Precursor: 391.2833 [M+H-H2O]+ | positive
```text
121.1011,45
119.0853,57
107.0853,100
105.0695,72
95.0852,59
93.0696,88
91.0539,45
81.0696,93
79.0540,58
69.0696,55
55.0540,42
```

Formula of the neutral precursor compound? C24H40O5. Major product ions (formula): 119.0853 C9H11+, 107.0853 C8H11+, 105.0695 C8H9+, 95.0852 C7H11+, 93.0696 C7H9+, 81.0696 C6H9+, 79.0540 C6H7+, 69.0696 C5H9+. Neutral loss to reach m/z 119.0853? C15H28O4. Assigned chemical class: Lipids and lipid-like molecules > Prenol lipids > Diterpenoids. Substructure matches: carboxylic acid; ester; alcohol. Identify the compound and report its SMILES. C=C1CCC2C(C)(C)C(O)CCC2(C)C1CCC(C)CCOC(=O)CCC(=O)O. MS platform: Orbitrap ID-X. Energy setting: NCE 60%.
